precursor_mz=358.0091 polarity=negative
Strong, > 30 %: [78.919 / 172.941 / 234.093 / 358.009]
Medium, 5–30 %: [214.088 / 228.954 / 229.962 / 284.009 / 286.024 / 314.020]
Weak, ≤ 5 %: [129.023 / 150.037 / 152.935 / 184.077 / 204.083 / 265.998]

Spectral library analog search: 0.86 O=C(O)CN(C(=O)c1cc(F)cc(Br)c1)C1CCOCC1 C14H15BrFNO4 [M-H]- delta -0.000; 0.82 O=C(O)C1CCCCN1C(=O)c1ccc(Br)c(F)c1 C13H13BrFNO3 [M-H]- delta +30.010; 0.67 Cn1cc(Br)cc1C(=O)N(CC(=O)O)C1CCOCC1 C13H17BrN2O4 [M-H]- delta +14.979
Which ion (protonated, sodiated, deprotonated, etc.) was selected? [M-H]-
Which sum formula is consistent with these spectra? C14H15BrFNO4
Precursor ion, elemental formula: C14H14BrFNO4-
Canonical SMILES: Fc1cc(C(=O)N(CC(=O)O)C2CCOCC2)ccc1Br
Identity: 2-[1-(4-bromo-3-fluorophenyl)-N-(oxan-4-yl)formamido]acetic acid
Instrument: Bruker timsTOF Pro 2
Which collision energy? 20/40/60 eV combined
CCS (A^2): 174.8
